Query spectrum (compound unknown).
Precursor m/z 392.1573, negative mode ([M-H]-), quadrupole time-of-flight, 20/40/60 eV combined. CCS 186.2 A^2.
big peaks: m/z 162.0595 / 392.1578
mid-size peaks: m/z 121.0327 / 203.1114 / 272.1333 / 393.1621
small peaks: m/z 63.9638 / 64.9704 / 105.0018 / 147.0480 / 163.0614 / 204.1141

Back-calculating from [M-H]-, 392.1573 + 1.0073 yields a neutral mass of 393.1646 Da.
Candidates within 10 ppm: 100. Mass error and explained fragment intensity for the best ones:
C15H25F2N5O3S -0.1 ppm, 96%
C17H31NO5S2 +0.5 ppm, 96%
C16H29FN3O3PS -1.4 ppm, 96%
C17H29ClFN3O2S -1.9 ppm, 96%
C18H24FN5O2S +2.8 ppm, 96%
Equal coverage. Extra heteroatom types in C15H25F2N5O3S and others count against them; C17H31NO5S2 stands (+0.5 ppm, RDBE 3).
Peak-by-peak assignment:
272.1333 C13H22NO3S-, loss of C4H8O2S
203.1114 C10H19O2S-, loss of C7H11NO3S
162.0595 C6H12NO2S-, loss of C11H18O3S
121.0327 C4H9O2S-, loss of C13H21NO3S
63.9638 O2S-, loss of C17H30NO3S
It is 4-[2-(cyclohexanesulfonyl)-3-methylbutanoyl]-7-methyl-1lambda6,4-thiazepane-1,1-dione, C17H31NO5S2; SMILES string CC(C)C(C(=O)N1CCC(C)S(=O)(=O)CC1)S(=O)(=O)C1CCCCC1.
